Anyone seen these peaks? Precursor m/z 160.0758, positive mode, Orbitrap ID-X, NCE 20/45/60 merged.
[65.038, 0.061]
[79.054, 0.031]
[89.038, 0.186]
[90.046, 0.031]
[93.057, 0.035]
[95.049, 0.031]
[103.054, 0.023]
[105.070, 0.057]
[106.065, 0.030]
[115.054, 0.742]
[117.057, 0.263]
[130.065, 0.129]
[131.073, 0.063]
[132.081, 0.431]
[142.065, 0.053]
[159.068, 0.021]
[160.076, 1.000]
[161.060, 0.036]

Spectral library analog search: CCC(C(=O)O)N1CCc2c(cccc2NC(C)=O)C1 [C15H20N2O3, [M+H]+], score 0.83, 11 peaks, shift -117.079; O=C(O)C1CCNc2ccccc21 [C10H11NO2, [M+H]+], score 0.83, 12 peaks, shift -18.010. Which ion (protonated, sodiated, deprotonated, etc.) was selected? [M+H]+. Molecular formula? C10H9NO. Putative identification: 3-(furan-2-yl)aniline. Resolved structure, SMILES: Nc1cccc(-c2ccco2)c1.
